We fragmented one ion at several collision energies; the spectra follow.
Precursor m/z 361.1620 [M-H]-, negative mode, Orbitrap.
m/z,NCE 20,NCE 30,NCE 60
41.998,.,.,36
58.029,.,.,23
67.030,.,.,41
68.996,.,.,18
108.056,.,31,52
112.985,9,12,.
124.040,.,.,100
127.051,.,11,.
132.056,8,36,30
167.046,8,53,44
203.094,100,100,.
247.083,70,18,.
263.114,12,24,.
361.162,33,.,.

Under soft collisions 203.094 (C10H11N4O-) leads; under hard collisions 124.040 (C6H6NO2-) leads.
Give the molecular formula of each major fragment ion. 263.114 C12H15N4O3-, 247.083 C11H11N4O3-, 203.094 C10H11N4O-, 167.046 C7H7N2O3-, 132.056 C7H6N3-, 127.051 C5H7N2O2-, 124.040 C6H6NO2-, 108.056 C5H6N3-. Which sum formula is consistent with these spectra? C16H22N6O4. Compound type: Carboxylic acids and derivatives / Amino acids, peptides, and analogues. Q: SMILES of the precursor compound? C(Cc1cnc[nH]1)(NC(=O)C1CCC(=O)N1)C(=O)N1CCCC1C(N)=O. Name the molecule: protirelin.
